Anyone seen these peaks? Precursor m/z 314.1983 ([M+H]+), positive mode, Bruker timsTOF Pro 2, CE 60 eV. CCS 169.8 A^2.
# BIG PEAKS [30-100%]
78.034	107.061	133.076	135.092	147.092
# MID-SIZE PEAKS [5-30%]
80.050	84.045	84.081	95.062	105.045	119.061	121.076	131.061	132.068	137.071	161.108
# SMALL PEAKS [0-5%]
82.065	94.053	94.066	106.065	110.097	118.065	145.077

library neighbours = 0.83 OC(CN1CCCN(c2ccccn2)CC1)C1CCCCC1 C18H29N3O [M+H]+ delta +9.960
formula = C17H23N5O
rdbe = 9
smiles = Cc1cc(O)nc(C(C)N2CCCN(c3ccccn3)CC2)n1
